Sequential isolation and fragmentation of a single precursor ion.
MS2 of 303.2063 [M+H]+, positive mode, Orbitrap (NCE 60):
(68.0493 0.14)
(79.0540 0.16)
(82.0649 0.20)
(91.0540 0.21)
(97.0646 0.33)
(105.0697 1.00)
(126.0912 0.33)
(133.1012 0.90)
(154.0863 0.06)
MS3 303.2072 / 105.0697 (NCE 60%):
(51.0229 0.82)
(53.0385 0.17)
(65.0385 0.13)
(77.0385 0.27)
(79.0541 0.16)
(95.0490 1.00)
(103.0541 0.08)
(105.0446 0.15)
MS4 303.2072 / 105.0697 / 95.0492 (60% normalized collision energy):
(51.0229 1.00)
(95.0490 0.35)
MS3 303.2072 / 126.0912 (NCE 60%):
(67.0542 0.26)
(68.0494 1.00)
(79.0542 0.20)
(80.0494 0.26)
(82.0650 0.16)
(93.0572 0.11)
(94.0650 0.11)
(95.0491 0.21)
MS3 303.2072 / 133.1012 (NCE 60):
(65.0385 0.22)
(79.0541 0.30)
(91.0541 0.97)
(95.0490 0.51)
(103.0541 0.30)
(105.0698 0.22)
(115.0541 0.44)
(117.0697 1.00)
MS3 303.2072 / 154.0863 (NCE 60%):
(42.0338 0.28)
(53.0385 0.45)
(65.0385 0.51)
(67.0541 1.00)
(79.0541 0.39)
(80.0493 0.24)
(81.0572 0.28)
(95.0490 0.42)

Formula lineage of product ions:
C18H27N2O2+, minus C10H18N2O2 gives C8H9+
C18H27N2O2+, minus C11H15NO gives C7H12NO+
C18H27N2O2+, minus C8H14N2O2 gives C10H13+
C18H27N2O2+, minus C10H15N gives C8H12NO2+
Formula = C18H26N2O2
Smiles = CC(C)c1ccc(CNC(=O)C23CCOCC2CNC3)cc1
